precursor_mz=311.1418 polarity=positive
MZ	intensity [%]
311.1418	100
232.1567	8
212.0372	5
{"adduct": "[M+H]+", "formula": "C15H22N2O3S", "smiles": "CN(c1ccc(C(=O)N2CCCCCC2)cc1)S(C)(=O)=O", "instrument": "Orbitrap ID-X", "collision_energy": "20% (normalized)"}
